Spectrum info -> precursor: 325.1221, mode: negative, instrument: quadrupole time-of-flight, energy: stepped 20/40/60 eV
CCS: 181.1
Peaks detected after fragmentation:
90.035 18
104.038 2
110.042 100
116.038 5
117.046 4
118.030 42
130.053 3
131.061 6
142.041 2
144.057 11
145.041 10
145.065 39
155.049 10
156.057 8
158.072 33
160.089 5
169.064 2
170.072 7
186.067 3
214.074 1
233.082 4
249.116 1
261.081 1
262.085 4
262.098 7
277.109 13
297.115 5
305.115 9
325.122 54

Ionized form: [M-H]-
Candidate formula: C16H15FN6O
Propose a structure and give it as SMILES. Cc1nnnn1-c1cccc(NCC(=O)Nc2ccccc2F)c1
